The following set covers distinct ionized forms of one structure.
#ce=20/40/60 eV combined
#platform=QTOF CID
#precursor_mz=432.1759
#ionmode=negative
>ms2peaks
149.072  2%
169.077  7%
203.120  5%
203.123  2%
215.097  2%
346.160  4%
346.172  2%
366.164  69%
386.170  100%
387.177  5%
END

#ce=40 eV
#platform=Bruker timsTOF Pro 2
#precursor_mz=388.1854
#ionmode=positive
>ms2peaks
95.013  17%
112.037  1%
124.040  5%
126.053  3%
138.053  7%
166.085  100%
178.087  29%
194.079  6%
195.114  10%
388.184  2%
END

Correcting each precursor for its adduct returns 387.1777 from 432.1759 as [M+HCOO]-; 387.1781 from 388.1854 as [M+H]+.
formula	C18H24F3N3O3
fragments	from the [M+HCOO]- precursor, 386.170 C18H23F3N3O3-, 366.164 C18H22F2N3O3-
smiles	O=C(NC1CCN(C(=O)c2ccco2)CC1)C1CCCN(CC(F)(F)F)C1
